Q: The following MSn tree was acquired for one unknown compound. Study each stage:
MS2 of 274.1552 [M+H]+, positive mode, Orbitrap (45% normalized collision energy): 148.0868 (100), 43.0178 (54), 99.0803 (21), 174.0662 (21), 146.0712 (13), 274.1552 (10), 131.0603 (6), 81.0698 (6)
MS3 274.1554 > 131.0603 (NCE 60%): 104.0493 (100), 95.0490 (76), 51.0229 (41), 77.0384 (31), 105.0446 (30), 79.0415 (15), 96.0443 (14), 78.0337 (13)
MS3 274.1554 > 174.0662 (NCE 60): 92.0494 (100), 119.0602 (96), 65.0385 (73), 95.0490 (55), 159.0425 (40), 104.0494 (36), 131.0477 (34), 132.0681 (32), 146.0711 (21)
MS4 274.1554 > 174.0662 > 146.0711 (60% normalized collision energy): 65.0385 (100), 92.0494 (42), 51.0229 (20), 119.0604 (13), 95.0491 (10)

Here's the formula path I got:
C15H20N3O2+ -(C7H13NO2)-> C8H7N2+
C15H20N3O2+ -(C6H12O)-> C9H8N3O+ -(CO)-> C8H8N3+
1. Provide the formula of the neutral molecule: C15H19N3O2
2. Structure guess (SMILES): Cc1cc(NC(=O)C2OC(C)CC2C)cc2[nH]ncc12
